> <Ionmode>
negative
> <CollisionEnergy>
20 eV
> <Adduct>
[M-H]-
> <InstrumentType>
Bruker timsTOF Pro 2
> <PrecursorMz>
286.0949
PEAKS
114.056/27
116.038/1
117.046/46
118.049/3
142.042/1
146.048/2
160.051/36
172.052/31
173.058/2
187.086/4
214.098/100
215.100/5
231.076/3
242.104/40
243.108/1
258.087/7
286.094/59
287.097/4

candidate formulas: C13H13N5O3 (+1.2 ppm), C10H14FN5O4 (-2.8 ppm), C8H19FN3O5P (-8.6 ppm); 29 CHNOPSFCl formulas within 10 ppm
formula: C13H13N5O3
fragments: 242.104 C12H12N5O-, 114.056 C5H8NO2-
neutral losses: CO2 (carbon dioxide) to 242.104
smiles: O=C(O)C1CCN(C(=O)c2ccc(-n3cnnn3)cc2)C1
